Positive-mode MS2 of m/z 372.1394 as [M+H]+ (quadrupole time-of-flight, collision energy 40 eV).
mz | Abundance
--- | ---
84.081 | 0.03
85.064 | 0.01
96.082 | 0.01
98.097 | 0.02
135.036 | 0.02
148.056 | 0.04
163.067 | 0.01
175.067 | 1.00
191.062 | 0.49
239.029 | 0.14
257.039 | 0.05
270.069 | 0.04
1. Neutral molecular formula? C16H22FN3O4S
2. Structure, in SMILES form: n1cc(C)cn1-c1ccc(S(=O)(=O)N(C)CC(C)(CO)CO)cc1F
